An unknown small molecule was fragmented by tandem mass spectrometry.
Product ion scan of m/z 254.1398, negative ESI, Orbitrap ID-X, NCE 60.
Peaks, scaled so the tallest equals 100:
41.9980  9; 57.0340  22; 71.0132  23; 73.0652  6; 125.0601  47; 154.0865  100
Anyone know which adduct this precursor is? [M-H]-. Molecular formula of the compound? C13H21NO4. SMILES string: CC(C)(C)OC(=O)N1CC(C2CC(C(=O)O)C2)C1.
